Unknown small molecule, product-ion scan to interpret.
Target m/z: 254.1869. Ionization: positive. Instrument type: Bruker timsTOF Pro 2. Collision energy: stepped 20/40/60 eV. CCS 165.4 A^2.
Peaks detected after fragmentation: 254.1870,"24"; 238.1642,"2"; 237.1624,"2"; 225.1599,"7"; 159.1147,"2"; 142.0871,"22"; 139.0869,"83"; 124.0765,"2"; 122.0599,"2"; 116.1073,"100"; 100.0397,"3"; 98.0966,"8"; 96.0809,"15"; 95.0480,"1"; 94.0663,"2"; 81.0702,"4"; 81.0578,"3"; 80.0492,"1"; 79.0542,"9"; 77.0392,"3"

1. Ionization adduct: [M+H]+
2. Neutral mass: 253.1790
3. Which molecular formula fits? C13H23N3O2
4. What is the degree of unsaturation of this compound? 4
5. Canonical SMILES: CC(C)C1(O)CN(C(=O)NC2CC3(C2)CC3N)C1
6. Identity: N-{1-aminospiro[2.3]hexan-5-yl}-3-hydroxy-3-(propan-2-yl)azetidine-1-carboxamide
